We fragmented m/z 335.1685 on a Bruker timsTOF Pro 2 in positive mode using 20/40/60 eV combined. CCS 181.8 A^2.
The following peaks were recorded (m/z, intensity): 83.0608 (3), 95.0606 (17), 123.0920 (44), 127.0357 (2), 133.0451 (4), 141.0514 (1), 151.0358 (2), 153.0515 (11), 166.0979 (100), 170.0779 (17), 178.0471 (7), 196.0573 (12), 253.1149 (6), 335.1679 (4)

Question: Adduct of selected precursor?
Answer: [M+H]+
Question: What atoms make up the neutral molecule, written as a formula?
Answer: C17H20F2N4O
Question: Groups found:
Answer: urea; benzene ring; pyrazole; aryl fluoride
Question: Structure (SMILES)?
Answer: Cc1cnn(CCCNC(=O)N2CCc3c(F)cc(F)cc3C2)c1
Question: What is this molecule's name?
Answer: 5,7-difluoro-N-[3-(4-methyl-1H-pyrazol-1-yl)propyl]-1,2,3,4-tetrahydroisoquinoline-2-carboxamide
